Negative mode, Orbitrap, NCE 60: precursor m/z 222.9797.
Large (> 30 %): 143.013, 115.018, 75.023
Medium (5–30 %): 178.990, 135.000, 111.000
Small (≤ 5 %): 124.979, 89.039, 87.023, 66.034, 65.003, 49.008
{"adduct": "[M-H]-", "formula": "C10H5ClO4", "groups": "carboxylic acid; benzene ring; aryl chloride", "smiles": "O=C(O)c1cc(=O)c2ccc(Cl)cc2o1", "name": "7-chloro-4-oxo-4H-chromene-2-carboxylic acid"}
